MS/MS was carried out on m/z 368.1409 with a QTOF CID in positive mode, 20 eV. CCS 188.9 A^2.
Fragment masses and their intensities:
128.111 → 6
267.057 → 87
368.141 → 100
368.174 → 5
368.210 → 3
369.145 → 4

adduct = [M+Na]+
candidate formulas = C13H26F2NO5P (0.0 ppm), C18H23N3O2S (+1.7 ppm), C11H20FN9OS (+6.2 ppm); 58 CHNOPSFCl formulas within 10 ppm
formula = C18H23N3O2S
precursor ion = C18H23N3NaO2S+
smiles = Cc1c(-c2ccccc2)[nH]c(SCCN2CCOC(C)C2)nc1=O
